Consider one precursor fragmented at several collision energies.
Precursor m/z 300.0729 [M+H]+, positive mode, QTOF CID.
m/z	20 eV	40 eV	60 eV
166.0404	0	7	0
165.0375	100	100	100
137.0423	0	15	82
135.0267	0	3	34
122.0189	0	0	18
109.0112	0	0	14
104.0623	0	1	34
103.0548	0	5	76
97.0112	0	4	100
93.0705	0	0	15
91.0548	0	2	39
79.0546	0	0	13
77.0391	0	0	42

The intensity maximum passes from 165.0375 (C9H9OS+) at low energy to 97.0112 (C5H5S+) at high energy.
Propose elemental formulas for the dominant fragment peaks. 165.0375 C9H9OS+, 137.0423 C8H9S+, 135.0267 C8H7S+, 122.0189 C7H6S+, 109.0112 C6H5S+, 97.0112 C5H5S+
From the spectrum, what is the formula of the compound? C13H17NO3S2
Output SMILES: O=C(NC1CCS(=O)(=O)C1)c1csc2c1CCCC2
